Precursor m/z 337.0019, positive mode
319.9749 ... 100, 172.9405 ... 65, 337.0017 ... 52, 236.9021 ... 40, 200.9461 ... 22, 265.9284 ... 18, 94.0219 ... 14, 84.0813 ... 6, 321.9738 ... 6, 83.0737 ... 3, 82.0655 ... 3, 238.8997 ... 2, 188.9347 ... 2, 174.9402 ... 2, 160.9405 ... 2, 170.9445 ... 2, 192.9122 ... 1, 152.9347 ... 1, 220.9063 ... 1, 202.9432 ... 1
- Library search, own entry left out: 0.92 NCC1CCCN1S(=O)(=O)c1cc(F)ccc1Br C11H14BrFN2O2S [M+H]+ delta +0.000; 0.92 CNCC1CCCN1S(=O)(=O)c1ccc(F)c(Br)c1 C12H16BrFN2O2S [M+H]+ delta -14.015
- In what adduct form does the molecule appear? [M+H]+
- Identify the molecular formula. C11H14BrFN2O2S
- how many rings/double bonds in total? 5
- SMILES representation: NCC1CCCN1S(=O)(=O)c1cc(Br)ccc1F
- Record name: 1-[1-(5-bromo-2-fluorobenzenesulfonyl)pyrrolidin-2-yl]methanamine
- Instrument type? Bruker timsTOF Pro 2
- Collision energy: stepped 20/40/60 eV
- Collision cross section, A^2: 166.6
